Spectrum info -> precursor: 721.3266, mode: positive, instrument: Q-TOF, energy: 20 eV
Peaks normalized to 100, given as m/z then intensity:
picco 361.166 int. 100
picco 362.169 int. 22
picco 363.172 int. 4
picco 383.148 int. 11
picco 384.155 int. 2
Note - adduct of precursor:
[2M+H]+
Provide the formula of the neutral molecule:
C21H20N4O2
